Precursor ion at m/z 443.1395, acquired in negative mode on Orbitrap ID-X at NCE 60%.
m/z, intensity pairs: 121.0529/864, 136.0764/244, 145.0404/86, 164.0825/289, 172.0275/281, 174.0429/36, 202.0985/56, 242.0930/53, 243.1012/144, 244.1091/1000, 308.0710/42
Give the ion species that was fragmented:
[M-H]-
Formula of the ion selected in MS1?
C21H23N4O5S-
What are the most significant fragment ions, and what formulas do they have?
308.0710 C13H14N3O4S-, 244.1091 C13H14N3O2-, 242.0930 C13H12N3O2-, 202.0985 C11H12N3O-, 164.0825 C8H10N3O-, 136.0764 C8H10NO-
Candidate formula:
C21H24N4O5S
Inferred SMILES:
c1n[nH]c(-c2cc(S(=O)(=O)Nc3ccc(OC)cc3C)c(C)o2)c1C(=O)N1CCCC1
Name:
N-(4-METHOXY-2-METHYLPHENYL)-2-METHYL-5-[4-(PYRROLIDINE-1-CARBONYL)-1H-PYRAZOL-5-YL]FURAN-3-SULFONAMIDE
